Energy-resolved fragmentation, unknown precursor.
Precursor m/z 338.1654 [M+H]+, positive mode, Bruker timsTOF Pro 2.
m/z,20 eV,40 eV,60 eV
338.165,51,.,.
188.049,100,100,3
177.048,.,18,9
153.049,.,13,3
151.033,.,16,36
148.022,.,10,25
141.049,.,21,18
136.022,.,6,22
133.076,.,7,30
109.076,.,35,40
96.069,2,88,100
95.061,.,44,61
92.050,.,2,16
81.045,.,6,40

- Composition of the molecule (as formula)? C15H23N5O2S
- Which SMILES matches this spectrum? Cn1cnc(CCNS(=O)(=O)c2cn(C)nc2C2CCCC2)c1
